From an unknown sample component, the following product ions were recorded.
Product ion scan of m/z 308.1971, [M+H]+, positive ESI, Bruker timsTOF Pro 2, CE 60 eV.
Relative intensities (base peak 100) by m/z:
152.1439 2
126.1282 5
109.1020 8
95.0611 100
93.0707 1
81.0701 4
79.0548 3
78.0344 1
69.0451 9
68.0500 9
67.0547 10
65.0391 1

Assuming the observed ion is [M+H]+, M is 308.1971 - 1.0073 = 307.1898 Da.
14 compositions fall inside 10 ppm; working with C16H25N3O3 (+0.8 ppm; RDBE 6).
Here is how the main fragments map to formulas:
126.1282 C8H16N+, loss of C8H10N2O3
109.1020 C8H13+, loss of C8H13N3O3
95.0611 C5H7N2+, loss of C11H19NO3
81.0701 C6H9+, loss of C10H17N3O3
69.0451 C3H5N2+, loss of C13H21NO3
68.0500 C4H6N+, loss of C12H20N2O3
67.0547 C5H7+, loss of C11H19N3O3
Fragment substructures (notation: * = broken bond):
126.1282 *NC1(*)CCC(CC)CC1
109.1020 *C1(*)CCC(CC)CC1
95.0611 *C(C)n1cccn1
69.0451 *n1cccn1
Candidate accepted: CCC1CCC(NC(=O)C(C)n2cccn2)(C(=O)OC)CC1, C16H25N3O3.
